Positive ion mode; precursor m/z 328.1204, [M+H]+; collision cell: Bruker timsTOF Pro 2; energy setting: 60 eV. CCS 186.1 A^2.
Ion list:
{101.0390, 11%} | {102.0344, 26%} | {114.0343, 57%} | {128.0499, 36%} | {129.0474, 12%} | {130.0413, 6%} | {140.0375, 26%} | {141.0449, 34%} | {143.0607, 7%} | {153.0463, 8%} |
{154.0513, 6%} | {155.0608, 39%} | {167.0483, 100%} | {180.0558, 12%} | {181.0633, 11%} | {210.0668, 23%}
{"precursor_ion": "C19H14N5O+", "formula": "C19H13N5O", "smiles": "c1(-n2nc(-c3nc(-c4ccccc4)no3)cc2C)cccc(C#N)c1", "name": "3-[5-methyl-3-(3-phenyl-1,2,4-oxadiazol-5-yl)-1H-pyrazol-1-yl]benzonitrile"}
